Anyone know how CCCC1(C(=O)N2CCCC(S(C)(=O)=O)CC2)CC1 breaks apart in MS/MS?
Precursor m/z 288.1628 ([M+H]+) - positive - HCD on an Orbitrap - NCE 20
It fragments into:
#mass,relative abundance,ion
288.163,24,C14H26NO3S+
204.113,2,
178.089,4,C7H16NO2S+
111.080,100,C7H11O+
83.085,7,C6H11+
55.054,13,C4H7+
